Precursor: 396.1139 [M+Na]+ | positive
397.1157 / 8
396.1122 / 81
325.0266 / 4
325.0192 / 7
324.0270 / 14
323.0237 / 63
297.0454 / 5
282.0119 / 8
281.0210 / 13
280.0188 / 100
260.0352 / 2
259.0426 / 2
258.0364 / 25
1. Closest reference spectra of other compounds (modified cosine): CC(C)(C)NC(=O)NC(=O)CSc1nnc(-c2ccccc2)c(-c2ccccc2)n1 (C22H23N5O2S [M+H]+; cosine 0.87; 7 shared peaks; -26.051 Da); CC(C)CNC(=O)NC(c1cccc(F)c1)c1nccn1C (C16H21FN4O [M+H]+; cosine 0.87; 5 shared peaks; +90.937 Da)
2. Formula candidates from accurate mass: C11H24N3O9P (-0.9 ppm), C14H23N5O3S2 (+1.2 ppm), C16H22Cl2FN5 (+2.8 ppm), C16H21F2N3O3S (-6.7 ppm), C17H25ClNO4P (+9.9 ppm); 102 CHNOPSFCl formulas within 10 ppm
3. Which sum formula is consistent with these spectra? C14H23N5O3S2
4. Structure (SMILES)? C1CN(c2nnc(SC(C)C(=O)NC(=O)NC(C)(C)C)s2)CCO1
5. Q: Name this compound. 3-tert-butyl-1-(2-{[5-(morpholin-4-yl)-1,3,4-thiadiazol-2-yl]sulfanyl}propanoyl)urea
6. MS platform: Bruker timsTOF Pro 2
7. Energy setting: 20 eV
8. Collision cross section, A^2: 197.6
